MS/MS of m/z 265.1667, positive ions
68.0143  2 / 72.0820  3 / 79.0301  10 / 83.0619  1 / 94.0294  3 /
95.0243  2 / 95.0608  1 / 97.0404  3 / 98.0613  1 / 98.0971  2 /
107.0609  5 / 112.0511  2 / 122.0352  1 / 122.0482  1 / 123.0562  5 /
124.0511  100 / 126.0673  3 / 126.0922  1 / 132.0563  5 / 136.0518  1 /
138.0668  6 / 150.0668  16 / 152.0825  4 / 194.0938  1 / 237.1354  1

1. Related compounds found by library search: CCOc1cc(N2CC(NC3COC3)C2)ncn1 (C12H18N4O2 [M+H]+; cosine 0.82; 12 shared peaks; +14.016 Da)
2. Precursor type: [M+H]+
3. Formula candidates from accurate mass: C10H21FN4O3 (-1.3 ppm), C13H20N4O2 (+3.0 ppm), C13H28OS2 (+4.8 ppm), C8H21ClN8 (+6.3 ppm), C10H24N4O2S (-9.7 ppm); 8 CHNOPSFCl formulas within 10 ppm
4. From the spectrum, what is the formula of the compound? C13H20N4O2
5. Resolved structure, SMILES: CCOc1cc(N2CC(NC3CCOC3)C2)ncn1
6. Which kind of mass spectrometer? Bruker timsTOF Pro 2
7. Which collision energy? 40 eV
8. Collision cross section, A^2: 167.1
